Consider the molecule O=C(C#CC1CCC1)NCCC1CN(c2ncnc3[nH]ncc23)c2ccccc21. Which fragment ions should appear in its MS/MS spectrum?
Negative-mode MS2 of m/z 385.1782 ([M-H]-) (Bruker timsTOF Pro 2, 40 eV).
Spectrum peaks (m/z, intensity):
mz: [234.0787,247.0864,262.1095,305.1161]
rel_int: [53,34,242,1000]
assignment: ["C13H8N5-",null,"C15H12N5-","C16H13N6O-"]
Collision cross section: 192.5
